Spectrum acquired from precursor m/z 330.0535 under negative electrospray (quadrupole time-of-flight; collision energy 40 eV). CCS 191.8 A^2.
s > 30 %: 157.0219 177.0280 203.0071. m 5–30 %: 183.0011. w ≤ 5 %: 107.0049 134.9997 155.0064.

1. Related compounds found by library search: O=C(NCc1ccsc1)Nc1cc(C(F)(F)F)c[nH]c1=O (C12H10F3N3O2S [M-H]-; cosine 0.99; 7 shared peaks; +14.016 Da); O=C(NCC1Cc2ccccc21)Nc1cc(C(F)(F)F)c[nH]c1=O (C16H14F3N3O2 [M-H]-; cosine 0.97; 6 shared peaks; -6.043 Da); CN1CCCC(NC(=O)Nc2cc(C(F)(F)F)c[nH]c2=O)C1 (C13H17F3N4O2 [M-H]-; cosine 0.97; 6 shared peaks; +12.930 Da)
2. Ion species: [M-H]-
3. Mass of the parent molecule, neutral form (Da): 331.0602
4. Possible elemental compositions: C13H12F3N3O2S (+1.6 ppm), C15H13N3O4S (-5.7 ppm), C13H10ClN7O2 (+7.0 ppm), C11H11F6N3S (+9.0 ppm); 83 CHNOPSFCl formulas within 10 ppm
5. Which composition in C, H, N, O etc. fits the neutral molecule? C13H12F3N3O2S
6. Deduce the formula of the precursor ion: C13H11F3N3O2S-
7. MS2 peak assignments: 203.0071 C7H2F3N2O2-, 183.0011 C7HF2N2O2-, 177.0280 C6H4F3N2O-, 157.0219 C6H3F2N2O-
8. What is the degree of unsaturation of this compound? 8
9. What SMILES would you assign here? O=c1[nH]cc(C(F)(F)F)cc1NC(=O)NCCc1ccsc1
